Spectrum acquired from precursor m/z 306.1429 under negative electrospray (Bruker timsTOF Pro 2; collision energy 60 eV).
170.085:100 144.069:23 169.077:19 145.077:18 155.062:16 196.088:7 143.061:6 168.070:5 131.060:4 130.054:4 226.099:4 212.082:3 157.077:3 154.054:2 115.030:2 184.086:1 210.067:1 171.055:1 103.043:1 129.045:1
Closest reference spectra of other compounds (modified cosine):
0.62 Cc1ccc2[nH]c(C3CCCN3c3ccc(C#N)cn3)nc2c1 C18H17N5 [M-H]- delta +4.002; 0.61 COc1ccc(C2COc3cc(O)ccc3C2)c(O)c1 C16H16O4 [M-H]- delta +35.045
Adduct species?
[M-H]-
Anyone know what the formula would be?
C16H19F2N3O
What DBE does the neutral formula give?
8
Compound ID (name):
3-cyclopropyl-N-(3,3-difluorobutyl)-5-methylimidazo[1,5-a]pyridine-6-carboxamide
Tentative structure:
Cc1c(C(=O)NCCC(C)(F)F)ccc2cnc(C3CC3)n12
